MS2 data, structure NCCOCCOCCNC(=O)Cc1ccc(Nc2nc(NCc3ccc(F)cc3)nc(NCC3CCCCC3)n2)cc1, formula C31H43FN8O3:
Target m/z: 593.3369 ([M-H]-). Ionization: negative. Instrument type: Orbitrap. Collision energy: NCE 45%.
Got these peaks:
5-30%:
137.108 [C8H13N2-], 261.113 [C16H13N4-], 399.230 [C24H27N6-]
>30%:
131.061 [C8H7N2-], 149.052, 305.161, 419.235 [C24H28FN6-]
